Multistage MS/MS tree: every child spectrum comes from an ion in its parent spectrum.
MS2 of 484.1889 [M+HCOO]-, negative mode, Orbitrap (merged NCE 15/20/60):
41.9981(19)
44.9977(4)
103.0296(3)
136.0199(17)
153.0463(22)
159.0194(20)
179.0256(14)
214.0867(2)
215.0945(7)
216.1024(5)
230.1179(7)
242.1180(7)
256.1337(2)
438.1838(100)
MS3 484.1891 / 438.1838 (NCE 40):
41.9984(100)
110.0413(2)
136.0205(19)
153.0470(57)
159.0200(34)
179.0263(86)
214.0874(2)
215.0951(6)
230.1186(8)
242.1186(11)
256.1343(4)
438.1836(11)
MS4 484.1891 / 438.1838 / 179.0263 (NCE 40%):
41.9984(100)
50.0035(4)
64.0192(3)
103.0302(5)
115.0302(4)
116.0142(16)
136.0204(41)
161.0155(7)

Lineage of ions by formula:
C25H27FN3O6-, minus CH2O2 gives C24H25FN3O4-, minus C16H21NO2 gives C8H4FN2O2-
Question: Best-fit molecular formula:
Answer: C24H26FN3O4
Question: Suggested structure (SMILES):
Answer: CC1c2cc3c(cc2C2(CCCC2)CN1C(=O)Nc1ccc(F)c(C(N)=O)c1)OCCO3
